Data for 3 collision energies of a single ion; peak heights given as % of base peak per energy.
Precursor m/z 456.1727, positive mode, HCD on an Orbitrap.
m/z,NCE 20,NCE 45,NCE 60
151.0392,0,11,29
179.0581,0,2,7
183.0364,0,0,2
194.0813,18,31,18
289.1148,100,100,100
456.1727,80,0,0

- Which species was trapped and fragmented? [M]+
- What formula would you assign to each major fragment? 289.1148 C20H18P+, 194.0813 C10H12NO3+, 151.0392 C8H7O3+
- What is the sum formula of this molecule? C28H27NO3P+
- Give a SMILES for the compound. COc1cc(C(=O)NCC[P+](c2ccccc2)(c2ccccc2)c2ccccc2)ccc1O
